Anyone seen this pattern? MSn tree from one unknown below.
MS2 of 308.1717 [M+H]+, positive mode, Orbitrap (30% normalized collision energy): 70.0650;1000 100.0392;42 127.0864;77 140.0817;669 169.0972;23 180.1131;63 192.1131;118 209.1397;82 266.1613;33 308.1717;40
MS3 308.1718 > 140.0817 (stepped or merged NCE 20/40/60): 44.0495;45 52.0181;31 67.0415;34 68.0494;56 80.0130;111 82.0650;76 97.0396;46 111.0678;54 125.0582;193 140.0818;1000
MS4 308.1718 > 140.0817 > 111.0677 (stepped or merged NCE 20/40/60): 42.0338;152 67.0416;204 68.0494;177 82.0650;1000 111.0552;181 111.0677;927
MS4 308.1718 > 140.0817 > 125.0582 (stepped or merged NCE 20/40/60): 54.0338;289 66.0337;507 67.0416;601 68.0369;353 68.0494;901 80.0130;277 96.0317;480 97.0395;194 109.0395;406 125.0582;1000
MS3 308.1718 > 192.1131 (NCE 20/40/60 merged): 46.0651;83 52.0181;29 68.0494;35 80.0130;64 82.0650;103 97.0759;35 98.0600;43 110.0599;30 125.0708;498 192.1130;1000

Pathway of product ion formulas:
C14H22N5O3+ -(C8H12N2O2)-> C6H10N3O+ -(HN2)-> C6H9NO+
C14H22N5O3+ -(C8H12N2O2)-> C6H10N3O+ -(CH3)-> C5H7N3O+
C14H22N5O3+ -(C4H8N2O2)-> C10H14N3O+
1. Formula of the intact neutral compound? C14H21N5O3
2. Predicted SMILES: CC(=O)NCC(=O)N1CCC(Oc2ccc(N(C)C)nn2)C1
